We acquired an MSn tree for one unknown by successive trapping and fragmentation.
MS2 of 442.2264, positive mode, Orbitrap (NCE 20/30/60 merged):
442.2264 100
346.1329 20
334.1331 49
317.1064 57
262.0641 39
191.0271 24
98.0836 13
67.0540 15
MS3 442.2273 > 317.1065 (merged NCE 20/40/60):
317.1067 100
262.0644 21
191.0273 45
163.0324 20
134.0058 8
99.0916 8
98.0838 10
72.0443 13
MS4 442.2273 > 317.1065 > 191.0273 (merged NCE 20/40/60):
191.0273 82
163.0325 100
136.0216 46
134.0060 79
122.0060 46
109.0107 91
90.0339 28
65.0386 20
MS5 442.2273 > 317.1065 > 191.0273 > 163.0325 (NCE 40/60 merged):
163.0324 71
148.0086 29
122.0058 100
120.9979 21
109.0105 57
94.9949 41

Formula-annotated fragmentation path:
C23H32N5O2S+ -(C8H15N)-> C15H17N4O2S+ -(C6H10N2O)-> C9H7N2OS+ -(CO)-> C8H7N2S+
ADDUCT: [M+H]+
FORMULA: C23H31N5O2S
SMILES: CN1CCN(C(=O)c2cc(-c3cccs3)n(CC(=O)NCCC3=CCCCC3)n2)CC1
